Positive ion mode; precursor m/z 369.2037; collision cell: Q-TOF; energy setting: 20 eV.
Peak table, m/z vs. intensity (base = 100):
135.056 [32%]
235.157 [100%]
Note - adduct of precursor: [M+H]+. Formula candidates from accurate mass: C19H24N6O2 (+0.9 ppm), C16H25FN6O3 (-2.2 ppm), C16H30F2N2O3S (+5.2 ppm), C19H26F6 (+6.9 ppm), C15H30ClFN4O3 (-7.1 ppm); 55 CHNOPSFCl formulas within 10 ppm. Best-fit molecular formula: C19H24N6O2. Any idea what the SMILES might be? N(C(=O)N1CCOC(c2ccnc(N3CCCC3)n2)C1)c1ccnc(C)c1. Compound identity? N-(2-methylpyridin-4-yl)-2-[2-(pyrrolidin-1-yl)pyrimidin-4-yl]morpholine-4-carboxamide.
